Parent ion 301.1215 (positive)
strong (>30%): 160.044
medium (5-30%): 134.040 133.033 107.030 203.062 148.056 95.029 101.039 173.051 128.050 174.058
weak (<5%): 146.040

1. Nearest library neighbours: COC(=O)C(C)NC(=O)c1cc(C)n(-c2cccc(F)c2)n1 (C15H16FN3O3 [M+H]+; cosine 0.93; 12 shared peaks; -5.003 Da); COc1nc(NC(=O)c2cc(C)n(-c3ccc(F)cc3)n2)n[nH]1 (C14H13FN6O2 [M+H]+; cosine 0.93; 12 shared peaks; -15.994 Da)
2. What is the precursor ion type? [M+H]+
3. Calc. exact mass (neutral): 300.1135
4. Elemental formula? C14H13FN6O
5. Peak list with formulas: 203.062 C11H8FN2O+; 160.044 C9H5FN2+; 95.029 C6H4F+
6. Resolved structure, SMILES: Cc1cc(C(=O)NCc2nnc[nH]2)nn1-c1cccc(F)c1
7. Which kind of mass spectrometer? Bruker timsTOF Pro 2
8. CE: 60 eV
9. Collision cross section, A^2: 175.3
